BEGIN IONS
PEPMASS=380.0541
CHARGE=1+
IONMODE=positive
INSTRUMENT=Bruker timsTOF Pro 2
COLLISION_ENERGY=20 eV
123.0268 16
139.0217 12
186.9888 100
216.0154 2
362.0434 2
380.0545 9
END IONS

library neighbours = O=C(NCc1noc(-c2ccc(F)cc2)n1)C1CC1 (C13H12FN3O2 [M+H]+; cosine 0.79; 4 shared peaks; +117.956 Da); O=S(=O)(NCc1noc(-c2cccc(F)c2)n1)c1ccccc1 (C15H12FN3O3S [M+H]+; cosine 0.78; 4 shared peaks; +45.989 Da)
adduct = [M+H]+
neutral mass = 379.0461
formula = C16H14FN3O3S2
smiles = CSc1ccc(S(=O)(=O)NCc2noc(-c3cccc(F)c3)n2)cc1
name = N-{[5-(3-fluorophenyl)-1,2,4-oxadiazol-3-yl]methyl}-4-(methylsulfanyl)benzene-1-sulfonamide
